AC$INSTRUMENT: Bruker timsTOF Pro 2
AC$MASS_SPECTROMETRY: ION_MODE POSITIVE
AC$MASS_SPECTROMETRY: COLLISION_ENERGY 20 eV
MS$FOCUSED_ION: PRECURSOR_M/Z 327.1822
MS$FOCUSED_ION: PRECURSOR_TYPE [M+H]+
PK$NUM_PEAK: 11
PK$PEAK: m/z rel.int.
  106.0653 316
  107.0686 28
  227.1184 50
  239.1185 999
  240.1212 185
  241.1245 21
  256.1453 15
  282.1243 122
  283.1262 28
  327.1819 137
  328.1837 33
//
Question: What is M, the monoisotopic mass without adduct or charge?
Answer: 326.1743
Question: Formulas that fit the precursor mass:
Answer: C18H22N4O2 (+2.0 ppm), C14H30O6S (-4.2 ppm), C12H24F2N4O4 (-5.0 ppm), C15H32ClO3P (-8.7 ppm); 33 CHNOPSFCl formulas within 10 ppm
Question: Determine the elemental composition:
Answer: C18H22N4O2
Question: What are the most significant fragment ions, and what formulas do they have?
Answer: 282.1243 C16H16N3O2+, 239.1185 C15H15N2O+, 106.0653 C7H8N+
Question: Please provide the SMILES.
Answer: c1ccncc1CCC(=O)Nc1ccc(CNC(=O)NCC)cc1
